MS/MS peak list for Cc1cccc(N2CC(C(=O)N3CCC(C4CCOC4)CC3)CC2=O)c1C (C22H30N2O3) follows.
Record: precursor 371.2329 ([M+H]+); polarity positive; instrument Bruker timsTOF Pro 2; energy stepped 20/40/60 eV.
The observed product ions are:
(105.0706 86) C8H9+
(134.0973 1000) C9H12N+
(156.1393 39) C9H18NO+
(210.1496 48) C12H20NO2+
(238.1446 257) C13H20NO3+
(371.2332 601) C22H31N2O3+
CCS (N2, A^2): 198.0
